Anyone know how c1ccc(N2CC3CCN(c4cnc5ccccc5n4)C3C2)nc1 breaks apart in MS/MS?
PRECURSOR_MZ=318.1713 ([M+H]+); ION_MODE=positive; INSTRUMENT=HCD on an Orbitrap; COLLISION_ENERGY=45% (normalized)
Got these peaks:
**HIGH (above 30% of base peak)** 173.107 [C11H13N2+],224.118 [C14H14N3+]
**MID (5-30%)** 67.054 [C5H7+],79.054 [C6H7+],107.060 [C6H7N2+],146.071 [C8H8N3+],158.071 [C9H8N3+],318.171 [C19H20N5+]
